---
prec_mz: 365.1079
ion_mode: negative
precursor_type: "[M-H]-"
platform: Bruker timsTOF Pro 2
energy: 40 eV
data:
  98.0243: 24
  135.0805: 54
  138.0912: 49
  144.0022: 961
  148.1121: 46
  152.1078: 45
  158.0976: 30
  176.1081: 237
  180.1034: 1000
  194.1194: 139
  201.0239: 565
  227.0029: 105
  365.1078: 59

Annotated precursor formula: C18H19ClFN2O3-. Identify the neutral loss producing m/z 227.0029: C9H14O. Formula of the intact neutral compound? C18H20ClFN2O3. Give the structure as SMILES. O=C(CN1C(=O)CC2(CCCCC2)CC1=O)Nc1ccc(F)c(Cl)c1.
